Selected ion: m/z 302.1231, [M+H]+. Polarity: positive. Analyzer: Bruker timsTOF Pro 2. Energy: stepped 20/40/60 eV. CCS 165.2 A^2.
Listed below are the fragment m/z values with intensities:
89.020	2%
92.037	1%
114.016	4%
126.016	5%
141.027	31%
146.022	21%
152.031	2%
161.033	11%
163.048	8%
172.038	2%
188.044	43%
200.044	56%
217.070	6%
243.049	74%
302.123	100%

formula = C12H14F3N5O
smiles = CC(C)NC(=O)NCc1nnc2ccc(C(F)(F)F)cn12
